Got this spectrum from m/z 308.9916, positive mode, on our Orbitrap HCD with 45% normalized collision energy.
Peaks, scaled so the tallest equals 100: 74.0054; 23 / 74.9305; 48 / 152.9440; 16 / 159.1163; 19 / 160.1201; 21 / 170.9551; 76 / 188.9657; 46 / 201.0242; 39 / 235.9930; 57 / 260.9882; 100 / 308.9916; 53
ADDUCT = [M+H]+
FORMULA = C13H9ClN2OS2
SMILES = CSc1nc2scc(-c3ccc(Cl)cc3)c2c(=O)[nH]1
